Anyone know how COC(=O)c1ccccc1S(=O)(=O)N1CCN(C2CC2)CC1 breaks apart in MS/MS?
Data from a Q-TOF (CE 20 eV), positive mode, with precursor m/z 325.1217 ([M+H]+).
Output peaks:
S (30-100%) at m/z 125.1081 [C7H13N2+]	325.1225 [C15H21N2O4S+].
M (5-30%) at m/z 97.0775 [C5H9N2+]	123.0927 [C7H11N2+]	199.0066 [C8H7O4S+]	293.0961 [C14H17N2O3S+].
